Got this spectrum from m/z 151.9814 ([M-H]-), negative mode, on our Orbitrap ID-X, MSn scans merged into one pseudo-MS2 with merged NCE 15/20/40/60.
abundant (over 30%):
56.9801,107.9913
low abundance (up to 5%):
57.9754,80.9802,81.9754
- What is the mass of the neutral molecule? 152.9884
- what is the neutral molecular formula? C6H3NO2S
- Determine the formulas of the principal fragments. 107.9913 C5H2NS-
- Elucidated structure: N#Cc1csc(C(=O)O)c1
